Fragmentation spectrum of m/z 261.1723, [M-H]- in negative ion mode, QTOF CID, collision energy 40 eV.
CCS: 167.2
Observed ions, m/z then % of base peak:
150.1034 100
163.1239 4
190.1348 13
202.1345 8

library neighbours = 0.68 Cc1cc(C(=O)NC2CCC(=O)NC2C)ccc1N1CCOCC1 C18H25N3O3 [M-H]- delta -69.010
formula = C14H22N4O
smiles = C1CCC(Nc2ccnc(C(C)(C)C)n2)C1C(N)=O
